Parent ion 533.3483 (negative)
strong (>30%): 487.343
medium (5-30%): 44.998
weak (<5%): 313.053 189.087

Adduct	[M+HCOO]-
Neutral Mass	488.3502
Candidate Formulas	C30H48O5 (-0.2 ppm), C24H41FN10 (+0.3 ppm), C23H45F5N4O (-2.6 ppm), C31H44N4O (-2.9 ppm); 24 CHNOPSFCl formulas within 5 ppm
Formula	C30H48O5
Fragments	487.343 C30H47O5-, 44.998 CHO2-
Np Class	Terpenoids > Triterpenoids > Oleanane triterpenoids
Smiles	CC1(C)CCC2(C(=O)O)CCC3(C)C(=CCC4C5(C)CC(O)C(O)C(C)(CO)C5CCC43C)C2C1
Instrument	Orbitrap ID-X
Collision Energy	60% (normalized)
